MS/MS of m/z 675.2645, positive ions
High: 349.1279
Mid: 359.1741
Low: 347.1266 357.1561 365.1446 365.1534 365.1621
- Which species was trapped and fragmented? [2M+Na]+
- Neutral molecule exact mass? 326.1379
- Give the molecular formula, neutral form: C17H18N4O3
- Instrument: Bruker timsTOF Pro 2
- CE: 20/40/60 eV combined
- Collision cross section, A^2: 255.3
